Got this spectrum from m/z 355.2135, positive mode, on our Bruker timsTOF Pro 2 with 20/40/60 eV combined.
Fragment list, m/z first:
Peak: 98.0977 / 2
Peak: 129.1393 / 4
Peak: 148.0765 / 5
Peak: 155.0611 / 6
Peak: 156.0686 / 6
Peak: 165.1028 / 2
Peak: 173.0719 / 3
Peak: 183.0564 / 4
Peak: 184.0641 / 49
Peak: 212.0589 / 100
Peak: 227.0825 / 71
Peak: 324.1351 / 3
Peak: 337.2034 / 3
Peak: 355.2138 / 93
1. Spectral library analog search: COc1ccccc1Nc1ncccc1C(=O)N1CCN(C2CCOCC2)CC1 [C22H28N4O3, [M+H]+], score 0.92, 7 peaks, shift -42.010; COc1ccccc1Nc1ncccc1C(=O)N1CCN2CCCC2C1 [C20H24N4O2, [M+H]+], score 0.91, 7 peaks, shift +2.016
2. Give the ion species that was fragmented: [M+H]+
3. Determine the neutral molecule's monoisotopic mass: 354.2056
4. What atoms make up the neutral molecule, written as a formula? C20H26N4O2
5. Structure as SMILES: CNCC1CCCN(C(=O)c2cccnc2Nc2ccccc2OC)C1
